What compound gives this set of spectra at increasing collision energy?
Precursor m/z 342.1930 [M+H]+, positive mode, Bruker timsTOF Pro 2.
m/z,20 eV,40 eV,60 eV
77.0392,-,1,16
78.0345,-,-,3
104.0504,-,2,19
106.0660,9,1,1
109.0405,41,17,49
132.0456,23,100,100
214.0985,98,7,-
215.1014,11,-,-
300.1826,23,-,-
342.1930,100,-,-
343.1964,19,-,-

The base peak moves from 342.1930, C18H24N5O2+, at the lowest energy to 132.0456, C8H6NO+, at the highest.
FRAGMENTS: 300.1826 C16H22N5O+, 214.0985 C12H12N3O+, 132.0456 C8H6NO+, 109.0405 C5H5N2O+, 104.0504 C7H6N+, 77.0392 C6H5+
FORMULA: C18H23N5O2
SMILES: CC(=O)N1CCN(Cc2cccc(NC(=O)c3cnn(C)c3)c2)CC1
